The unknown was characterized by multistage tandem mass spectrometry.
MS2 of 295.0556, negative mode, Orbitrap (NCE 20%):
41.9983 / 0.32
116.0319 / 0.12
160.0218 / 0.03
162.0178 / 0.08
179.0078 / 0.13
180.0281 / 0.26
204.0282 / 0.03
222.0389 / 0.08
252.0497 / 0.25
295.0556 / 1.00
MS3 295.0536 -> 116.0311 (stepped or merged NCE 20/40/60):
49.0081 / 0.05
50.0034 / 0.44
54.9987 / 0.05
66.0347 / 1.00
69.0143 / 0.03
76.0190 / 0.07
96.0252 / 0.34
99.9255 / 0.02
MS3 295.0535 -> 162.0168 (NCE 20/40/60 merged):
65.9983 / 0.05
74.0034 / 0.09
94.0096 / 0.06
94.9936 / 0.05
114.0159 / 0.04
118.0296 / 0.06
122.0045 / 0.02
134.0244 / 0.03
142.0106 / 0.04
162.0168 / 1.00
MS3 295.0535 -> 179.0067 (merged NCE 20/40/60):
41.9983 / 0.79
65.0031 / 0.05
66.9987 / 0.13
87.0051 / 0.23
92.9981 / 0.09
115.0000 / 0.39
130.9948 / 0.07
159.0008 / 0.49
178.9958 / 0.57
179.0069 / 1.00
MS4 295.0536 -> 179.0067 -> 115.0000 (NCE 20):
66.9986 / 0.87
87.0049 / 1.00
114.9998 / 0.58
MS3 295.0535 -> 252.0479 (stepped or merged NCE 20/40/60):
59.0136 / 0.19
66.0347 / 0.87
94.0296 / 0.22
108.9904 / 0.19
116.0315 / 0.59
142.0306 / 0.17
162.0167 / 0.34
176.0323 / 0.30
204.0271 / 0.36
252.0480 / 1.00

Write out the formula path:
C10H10F3N2O5- -(C2H9FO4)-> C8HF2N2O-
C10H10F3N2O5- -(CHNO)-> C9H9F3NO4-
{"adduct": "[M-H]-", "formula": "C10H11F3N2O5", "class": "Pyrimidine 2-deoxyribonucleosides", "name": "Trifluridine", "smiles": "O=c1[nH]c(=O)n(C2CC(O)C(CO)O2)cc1C(F)(F)F"}
